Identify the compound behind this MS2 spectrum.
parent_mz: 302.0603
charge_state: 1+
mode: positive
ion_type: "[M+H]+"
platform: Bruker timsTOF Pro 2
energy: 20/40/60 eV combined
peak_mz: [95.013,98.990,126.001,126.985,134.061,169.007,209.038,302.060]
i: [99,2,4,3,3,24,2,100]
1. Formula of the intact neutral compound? C14H11N3O3S
2. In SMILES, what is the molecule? COc1cccc(-c2nsc(NC(=O)c3ccoc3)n2)c1
